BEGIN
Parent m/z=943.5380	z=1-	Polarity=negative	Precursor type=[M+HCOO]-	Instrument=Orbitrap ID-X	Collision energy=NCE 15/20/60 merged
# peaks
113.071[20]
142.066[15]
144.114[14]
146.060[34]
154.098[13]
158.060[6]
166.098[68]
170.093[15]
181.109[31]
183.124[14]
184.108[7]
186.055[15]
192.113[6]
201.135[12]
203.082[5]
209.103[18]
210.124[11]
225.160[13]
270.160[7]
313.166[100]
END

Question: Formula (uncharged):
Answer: C48H70N10O7
Question: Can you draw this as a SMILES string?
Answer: CCC(C)C(NC(=O)C(N)CC(C)C)C(=O)N1CCCC1C(=O)N1CCCC1C(=O)NC(Cc1ccccc1)C(=O)NC(Cc1c[nH]c2ccccc12)C(=O)NC(CCCCN)C(N)=O
